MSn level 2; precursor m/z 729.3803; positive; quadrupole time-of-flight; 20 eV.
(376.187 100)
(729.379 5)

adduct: [2M+Na]+
formula: C18H23N7O
